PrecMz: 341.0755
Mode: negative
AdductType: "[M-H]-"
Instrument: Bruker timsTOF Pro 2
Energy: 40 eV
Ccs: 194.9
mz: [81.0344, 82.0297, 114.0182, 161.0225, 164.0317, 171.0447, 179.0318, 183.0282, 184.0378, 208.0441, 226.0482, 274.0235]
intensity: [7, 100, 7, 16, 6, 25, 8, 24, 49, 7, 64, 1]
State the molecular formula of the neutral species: C15H13F3N2O4. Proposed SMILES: Cc1onc(-c2ccc(C(F)(F)F)cc2)c1C(=O)OC(C)C(N)=O.
